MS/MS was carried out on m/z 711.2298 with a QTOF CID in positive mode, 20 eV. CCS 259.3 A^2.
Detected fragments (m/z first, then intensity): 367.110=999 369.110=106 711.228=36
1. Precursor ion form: [2M+Na]+
2. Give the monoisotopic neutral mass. 344.1195
3. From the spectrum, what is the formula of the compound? C18H20N2O3S
